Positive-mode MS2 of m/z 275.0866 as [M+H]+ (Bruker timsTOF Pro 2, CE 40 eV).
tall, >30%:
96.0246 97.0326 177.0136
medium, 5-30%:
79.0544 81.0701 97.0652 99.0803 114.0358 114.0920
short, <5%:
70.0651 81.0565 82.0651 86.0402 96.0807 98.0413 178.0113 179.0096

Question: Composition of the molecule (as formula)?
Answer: C11H15FN2O3S
Question: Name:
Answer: 5-fluoro-N-[1-(oxolan-2-yl)ethyl]pyridine-3-sulfonamide
Question: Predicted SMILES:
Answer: CC(NS(=O)(=O)c1cncc(F)c1)C1CCCO1
